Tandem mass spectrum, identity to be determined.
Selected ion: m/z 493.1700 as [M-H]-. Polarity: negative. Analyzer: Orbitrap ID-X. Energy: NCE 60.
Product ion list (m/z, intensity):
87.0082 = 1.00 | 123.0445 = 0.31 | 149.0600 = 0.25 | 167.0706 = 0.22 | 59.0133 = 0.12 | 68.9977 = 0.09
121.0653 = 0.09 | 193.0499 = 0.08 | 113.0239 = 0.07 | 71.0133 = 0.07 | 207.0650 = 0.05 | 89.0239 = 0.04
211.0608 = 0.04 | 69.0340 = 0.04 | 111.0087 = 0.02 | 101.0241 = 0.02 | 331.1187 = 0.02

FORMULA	C24H30O11
CLASS	Prenol lipids
SMILES	C12C(OC3OC(CO)C(O)C(O)C3O)OC=C(C(=O)OCCc3ccc(O)cc3)C1CC(=O)C2C
NAME	Syringopicroside
